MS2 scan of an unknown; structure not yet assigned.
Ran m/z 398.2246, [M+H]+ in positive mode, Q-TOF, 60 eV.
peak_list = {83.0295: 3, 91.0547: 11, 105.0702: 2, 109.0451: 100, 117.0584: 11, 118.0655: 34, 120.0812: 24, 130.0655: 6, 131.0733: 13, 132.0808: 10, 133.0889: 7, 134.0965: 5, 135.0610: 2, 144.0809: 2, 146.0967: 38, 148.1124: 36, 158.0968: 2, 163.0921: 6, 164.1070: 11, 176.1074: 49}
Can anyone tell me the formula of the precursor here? C23H29FN3O2+. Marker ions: 109.0451 = fluorobenzyl, 91.0547 = benzyl/tropylium. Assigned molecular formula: C23H28FN3O2. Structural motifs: aniline nitrogen, urea, benzene ring, morpholine, aryl fluoride. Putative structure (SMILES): c1ccc(CNC(=O)NC2(c3ccc(F)cc3)CCCC2)c(N2CCOCC2)c1. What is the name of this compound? 3-[1-(4-fluorophenyl)cyclopentyl]-1-{[2-(morpholin-4-yl)phenyl]methyl}urea.
